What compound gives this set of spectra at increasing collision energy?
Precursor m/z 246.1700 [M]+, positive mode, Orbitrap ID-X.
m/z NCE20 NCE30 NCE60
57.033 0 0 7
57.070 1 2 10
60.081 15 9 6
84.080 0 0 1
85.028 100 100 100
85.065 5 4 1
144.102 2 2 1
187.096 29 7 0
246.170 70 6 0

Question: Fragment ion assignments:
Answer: 187.096 C9H15O4+, 85.028 C4H5O2+, 60.081 C3H10N+
Question: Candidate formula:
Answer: C12H24NO4+
Question: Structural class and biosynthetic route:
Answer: Fatty acids / Fatty esters / Fatty acyl carnitines
Question: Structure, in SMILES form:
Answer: C(=O)(CC(C)C)OC(CC(=O)O)C[N+](C)(C)C
Question: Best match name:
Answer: isovaleryl-l-carnitine
Question: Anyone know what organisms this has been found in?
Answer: Panax ginseng
